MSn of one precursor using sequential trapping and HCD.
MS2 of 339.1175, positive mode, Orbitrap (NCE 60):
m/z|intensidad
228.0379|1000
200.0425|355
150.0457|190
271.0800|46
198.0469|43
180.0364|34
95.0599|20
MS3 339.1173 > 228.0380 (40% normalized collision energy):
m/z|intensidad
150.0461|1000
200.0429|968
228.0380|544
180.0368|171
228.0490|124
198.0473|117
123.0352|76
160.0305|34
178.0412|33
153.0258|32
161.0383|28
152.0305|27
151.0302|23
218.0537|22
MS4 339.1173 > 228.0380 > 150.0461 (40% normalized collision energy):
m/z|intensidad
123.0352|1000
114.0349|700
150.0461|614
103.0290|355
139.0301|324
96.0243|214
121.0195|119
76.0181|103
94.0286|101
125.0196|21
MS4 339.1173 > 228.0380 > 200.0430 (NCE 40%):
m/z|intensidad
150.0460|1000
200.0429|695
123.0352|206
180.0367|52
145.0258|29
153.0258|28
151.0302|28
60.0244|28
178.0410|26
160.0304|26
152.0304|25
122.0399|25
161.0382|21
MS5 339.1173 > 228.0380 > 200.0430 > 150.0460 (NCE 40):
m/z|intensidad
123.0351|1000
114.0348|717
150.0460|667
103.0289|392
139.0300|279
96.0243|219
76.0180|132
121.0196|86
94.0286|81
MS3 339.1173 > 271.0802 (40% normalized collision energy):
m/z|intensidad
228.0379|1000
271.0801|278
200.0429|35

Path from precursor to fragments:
C14H14F3N6O+ -(C5H9N3)-> C9H5F3N3O+ -(CO)-> C8H5F3N3+ -(CF2)-> C7H5FN3+
C14H14F3N6O+ -(C3H4N2)-> C11H10F3N4O+
adduct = [M+H]+
formula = C14H13F3N6O
smiles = Cn1nc(C(F)(F)F)c2cc(C(=O)NCCn3cccn3)cnc21
